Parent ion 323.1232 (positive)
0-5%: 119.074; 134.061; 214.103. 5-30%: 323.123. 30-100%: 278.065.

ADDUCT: [M+H]+
NEUTRAL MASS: 322.1151
FORMULA: C16H19FN2O2S
FRAGMENTS: 278.065 C14H13FNO2S+
SMILES: Cc1ccc(CN(C)C)cc1NS(=O)(=O)c1ccccc1F
NAME: N-{5-[(dimethylamino)methyl]-2-methylphenyl}-2-fluorobenzene-1-sulfonamide
INSTRUMENT: Bruker timsTOF Pro 2
COLLISION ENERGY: 20 eV
CCS: 171.0
